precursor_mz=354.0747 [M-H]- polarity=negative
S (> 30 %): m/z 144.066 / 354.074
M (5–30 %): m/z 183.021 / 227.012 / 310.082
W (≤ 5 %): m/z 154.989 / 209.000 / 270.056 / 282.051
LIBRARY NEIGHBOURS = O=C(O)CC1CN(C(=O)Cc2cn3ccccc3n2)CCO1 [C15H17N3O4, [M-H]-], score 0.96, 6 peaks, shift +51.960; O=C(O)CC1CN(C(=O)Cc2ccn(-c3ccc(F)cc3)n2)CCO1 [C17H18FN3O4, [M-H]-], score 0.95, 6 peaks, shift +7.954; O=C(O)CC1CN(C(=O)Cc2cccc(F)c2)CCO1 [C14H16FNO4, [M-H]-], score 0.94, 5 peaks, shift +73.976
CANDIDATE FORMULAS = C16H18ClNO6 (-0.8 ppm), C10H20ClF2NO8 (-7.2 ppm), C17H16ClF2NO3 (+9.3 ppm); 111 CHNOPSFCl formulas within 10 ppm
FORMULA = C16H18ClNO6
FRAGMENTS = 310.082 C15H17ClNO4-; 227.012 C10H8ClO4-; 183.021 C9H8ClO2-; 144.066 C6H10NO3-
SMILES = O=C(O)CC1CN(C(=O)Cc2cc(Cl)c3c(c2)OCCO3)CCO1
INSTRUMENT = Bruker timsTOF Pro 2
COLLISION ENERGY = 20 eV
CCS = 185.3
